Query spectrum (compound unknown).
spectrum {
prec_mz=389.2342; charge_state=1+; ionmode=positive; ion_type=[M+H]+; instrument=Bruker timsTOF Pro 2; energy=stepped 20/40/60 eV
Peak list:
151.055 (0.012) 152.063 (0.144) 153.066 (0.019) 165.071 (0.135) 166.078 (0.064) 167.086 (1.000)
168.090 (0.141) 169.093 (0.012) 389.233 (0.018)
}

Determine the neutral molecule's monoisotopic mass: 388.2263
Which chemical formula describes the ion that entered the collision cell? C24H29N4O+
Top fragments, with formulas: 167.086 C13H11+; 165.071 C13H9+
Q: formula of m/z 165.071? C13H9+
What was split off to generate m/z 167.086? C11H18N4O
What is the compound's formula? C24H28N4O
Degree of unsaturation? 13
Does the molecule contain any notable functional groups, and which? tertiary amine, benzene ring, piperazine
Compound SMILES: c1ccc(C(c2ccccc2)N2CCN(Cc3nnc(C4CCC4)o3)CC2)cc1
